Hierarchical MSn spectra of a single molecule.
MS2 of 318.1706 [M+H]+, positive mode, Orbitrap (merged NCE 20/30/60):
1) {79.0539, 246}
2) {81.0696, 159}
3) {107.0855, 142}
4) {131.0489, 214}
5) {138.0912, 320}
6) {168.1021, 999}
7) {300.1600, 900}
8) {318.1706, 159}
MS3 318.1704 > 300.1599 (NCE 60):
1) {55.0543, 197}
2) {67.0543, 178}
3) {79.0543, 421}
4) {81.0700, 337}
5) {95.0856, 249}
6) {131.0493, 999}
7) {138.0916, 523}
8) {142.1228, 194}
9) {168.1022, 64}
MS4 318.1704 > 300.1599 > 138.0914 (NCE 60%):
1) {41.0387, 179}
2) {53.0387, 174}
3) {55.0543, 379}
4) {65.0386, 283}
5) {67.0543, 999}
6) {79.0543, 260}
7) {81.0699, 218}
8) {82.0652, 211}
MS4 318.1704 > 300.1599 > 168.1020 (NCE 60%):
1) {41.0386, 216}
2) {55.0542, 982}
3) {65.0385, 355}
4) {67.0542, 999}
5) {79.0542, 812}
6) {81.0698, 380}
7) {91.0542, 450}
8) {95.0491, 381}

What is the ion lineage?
C18H24NO4+ -(H2O)-> C18H22NO3+ -(C10H10O2)-> C8H12NO+
C18H24NO4+ -(H2O)-> C18H22NO3+ -(C9H8O)-> C9H14NO2+
1. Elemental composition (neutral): C18H23NO4
2. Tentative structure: O=C(O)C(CC(=O)N1CCC2(CCOCC2)C1)c1ccccc1
